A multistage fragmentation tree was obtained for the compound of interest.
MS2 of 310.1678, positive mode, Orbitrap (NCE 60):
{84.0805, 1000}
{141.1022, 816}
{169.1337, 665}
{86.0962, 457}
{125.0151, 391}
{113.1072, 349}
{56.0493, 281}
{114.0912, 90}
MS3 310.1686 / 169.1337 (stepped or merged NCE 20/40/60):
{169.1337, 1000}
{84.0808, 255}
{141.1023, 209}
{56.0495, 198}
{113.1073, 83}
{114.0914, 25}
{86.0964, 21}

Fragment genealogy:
C16H25ClN3O+, minus C7H8ClN gives C9H17N2O+
Adduct	[M+H]+
Formula	C16H24ClN3O
Smiles	NC(CCNCc1ccc(Cl)cc1)C(=O)N1CCCCC1
